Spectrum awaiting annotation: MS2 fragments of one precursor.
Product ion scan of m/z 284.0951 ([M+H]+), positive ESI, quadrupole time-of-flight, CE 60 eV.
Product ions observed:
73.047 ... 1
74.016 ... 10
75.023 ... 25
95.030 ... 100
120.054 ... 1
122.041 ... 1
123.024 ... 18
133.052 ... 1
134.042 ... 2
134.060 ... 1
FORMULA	C14H10FN5O
SMILES	O=C(Nc1cnn(-c2ncccn2)c1)c1ccc(F)cc1
NAME	4-fluoro-N-[1-(pyrimidin-2-yl)-1H-pyrazol-4-yl]benzamide
